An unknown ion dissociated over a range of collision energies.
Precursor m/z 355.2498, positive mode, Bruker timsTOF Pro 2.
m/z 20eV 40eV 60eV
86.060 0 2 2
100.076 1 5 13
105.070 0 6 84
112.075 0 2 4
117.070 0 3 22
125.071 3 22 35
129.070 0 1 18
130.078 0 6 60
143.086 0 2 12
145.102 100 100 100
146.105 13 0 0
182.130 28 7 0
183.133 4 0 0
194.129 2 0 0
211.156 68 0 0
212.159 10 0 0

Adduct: [M+H]+
Fragments: 211.156 C10H19N4O+, 182.130 C9H16N3O+, 145.102 C11H13+, 143.086 C11H11+, 130.078 C10H10+, 129.070 C10H9+, 125.071 C6H9N2O+, 117.070 C9H9+
Formula: C21H30N4O
Smiles: Cc1ccc2c(c1)C(NCC1OCCN(C)C1c1ccnn1C)CCC2
